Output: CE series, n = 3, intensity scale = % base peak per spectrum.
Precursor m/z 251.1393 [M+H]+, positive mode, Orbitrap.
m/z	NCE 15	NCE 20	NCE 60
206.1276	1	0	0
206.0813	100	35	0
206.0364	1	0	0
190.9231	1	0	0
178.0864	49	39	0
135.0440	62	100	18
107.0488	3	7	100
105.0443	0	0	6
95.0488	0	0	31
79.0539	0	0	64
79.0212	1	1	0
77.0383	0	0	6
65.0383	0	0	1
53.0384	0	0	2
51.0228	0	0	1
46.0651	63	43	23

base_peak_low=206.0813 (C11H12NO3+); base_peak_high=107.0488 (C7H7O+)
FORMULA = C13H18N2O3
SMILES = CC(NC(=O)c1ccoc1C1CC1)C(=O)N(C)C
